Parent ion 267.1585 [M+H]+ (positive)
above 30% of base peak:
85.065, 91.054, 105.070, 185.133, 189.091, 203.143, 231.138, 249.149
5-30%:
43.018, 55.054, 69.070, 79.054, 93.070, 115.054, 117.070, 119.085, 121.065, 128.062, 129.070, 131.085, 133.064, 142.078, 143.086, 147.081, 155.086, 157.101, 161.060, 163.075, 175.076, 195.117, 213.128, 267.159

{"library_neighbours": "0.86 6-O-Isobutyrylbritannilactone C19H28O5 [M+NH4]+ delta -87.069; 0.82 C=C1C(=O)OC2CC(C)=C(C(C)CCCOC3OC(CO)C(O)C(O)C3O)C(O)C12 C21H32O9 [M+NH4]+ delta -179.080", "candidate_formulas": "C9H23N4O3P (+1.7 ppm), C15H22O4 (-2.2 ppm), C16H23FS (+2.9 ppm), C8H19FN6O3 (+3.6 ppm), C8H22N6O2S (-4.8 ppm); 7 CHNOPSFCl formulas within 5 ppm", "formula": "C15H22O4", "neutral_losses": "H2O (water) to 249.149; H4O2 (two waters) to 231.138", "groups": "lactone, alcohol", "smiles": "C=C1C(=O)OC2CC(C)=C(C(C)CCCO)C(O)C12", "name": "britannilactone", "instrument": "Orbitrap ID-X", "collision_energy": "NCE 15/20/60 merged"}
